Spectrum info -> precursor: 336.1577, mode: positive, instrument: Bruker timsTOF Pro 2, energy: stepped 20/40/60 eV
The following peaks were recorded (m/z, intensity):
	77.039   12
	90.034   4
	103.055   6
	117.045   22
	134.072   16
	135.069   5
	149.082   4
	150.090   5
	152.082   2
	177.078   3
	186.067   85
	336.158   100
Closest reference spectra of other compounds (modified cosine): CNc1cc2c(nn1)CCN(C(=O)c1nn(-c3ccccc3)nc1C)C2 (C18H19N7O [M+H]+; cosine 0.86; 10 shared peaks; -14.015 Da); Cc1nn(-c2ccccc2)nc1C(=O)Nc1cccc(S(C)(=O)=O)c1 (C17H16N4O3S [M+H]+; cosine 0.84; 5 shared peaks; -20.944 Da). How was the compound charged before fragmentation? [M+H]+. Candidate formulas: C14H18FN7O2 (-0.5 ppm), C14H26FN3OS2 (+0.9 ppm), C17H17N7O (+2.9 ppm), C14H21N7OS (-7.2 ppm); 45 CHNOPSFCl formulas within 10 ppm. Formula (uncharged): C17H17N7O. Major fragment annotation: 186.067 C10H8N3O+, 134.072 C7H8N3+, 117.045 C7H5N2+, 90.034 C6H4N+, 77.039 C6H5+. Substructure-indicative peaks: 77.039 = phenyl. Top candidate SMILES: Cc1nn(-c2ccccc2)nc1C(=O)N1CCc2nnc(N)cc2C1. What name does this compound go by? 6-(5-methyl-2-phenyl-2H-1,2,3-triazole-4-carbonyl)-5H,6H,7H,8H-pyrido[4,3-c]pyridazin-3-amine.
